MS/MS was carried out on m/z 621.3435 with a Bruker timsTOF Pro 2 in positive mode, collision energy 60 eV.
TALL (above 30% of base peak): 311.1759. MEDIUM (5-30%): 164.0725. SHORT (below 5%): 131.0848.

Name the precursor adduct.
[2M+H]+
Provide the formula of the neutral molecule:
C19H22N2O2
Structure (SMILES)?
CC(C)c1cc(C(=O)N2CCC(c3ccccc3)C2)cc(O)n1
